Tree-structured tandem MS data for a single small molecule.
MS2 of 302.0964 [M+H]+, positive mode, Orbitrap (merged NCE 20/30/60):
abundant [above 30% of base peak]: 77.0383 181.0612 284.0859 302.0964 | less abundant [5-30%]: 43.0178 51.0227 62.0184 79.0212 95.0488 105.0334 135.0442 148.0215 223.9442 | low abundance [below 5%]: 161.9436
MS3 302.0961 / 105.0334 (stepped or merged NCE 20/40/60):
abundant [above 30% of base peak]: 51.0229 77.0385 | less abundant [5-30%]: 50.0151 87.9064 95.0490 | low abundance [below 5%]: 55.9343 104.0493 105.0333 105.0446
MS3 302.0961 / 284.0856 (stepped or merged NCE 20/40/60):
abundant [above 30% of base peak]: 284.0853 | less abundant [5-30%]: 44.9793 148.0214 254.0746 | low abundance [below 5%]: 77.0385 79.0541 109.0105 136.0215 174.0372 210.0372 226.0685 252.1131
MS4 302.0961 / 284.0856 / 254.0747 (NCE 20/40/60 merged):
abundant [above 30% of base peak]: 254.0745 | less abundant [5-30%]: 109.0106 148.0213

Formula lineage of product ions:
C15H16N3O2S+, minus C8H11N3OS gives C7H5O+
C15H16N3O2S+, minus H2O gives C15H14N3OS+, minus CH2O gives C14H12N3S+
Question: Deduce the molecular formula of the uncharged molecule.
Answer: C15H15N3O2S
Question: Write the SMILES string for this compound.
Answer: CSc1ccccc1NC(=O)c1cc2c(nn1)CCOC2
Question: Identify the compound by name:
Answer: N-[2-(methylsulfanyl)phenyl]-5H,7H,8H-pyrano[4,3-c]pyridazine-3-carboxamide
